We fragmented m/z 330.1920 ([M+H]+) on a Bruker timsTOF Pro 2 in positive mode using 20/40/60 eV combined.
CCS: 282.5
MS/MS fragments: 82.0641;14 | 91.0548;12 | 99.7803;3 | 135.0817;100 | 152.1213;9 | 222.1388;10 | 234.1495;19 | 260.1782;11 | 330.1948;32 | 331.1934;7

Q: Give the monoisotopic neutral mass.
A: 329.1852
Q: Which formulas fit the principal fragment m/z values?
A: 135.0817 C9H11O+; 91.0548 C7H7+; 82.0641 C5H8N+
Q: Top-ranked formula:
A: C17H23N5O2
Q: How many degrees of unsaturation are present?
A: 9
Q: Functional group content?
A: amide, tertiary amine, benzene ring, piperidine
Q: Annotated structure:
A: Cc1ccccc1OCCN1CCCC(n2cnc(C(N)=O)n2)C1
